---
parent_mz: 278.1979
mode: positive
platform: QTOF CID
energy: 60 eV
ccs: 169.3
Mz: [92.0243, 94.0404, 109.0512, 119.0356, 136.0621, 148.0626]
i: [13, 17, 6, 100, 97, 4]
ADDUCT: [M+H]+
FORMULA: C14H23N5O
SMILES: CCC(O)(CC)Cn1cnc2c(NC(C)C)ncnc21
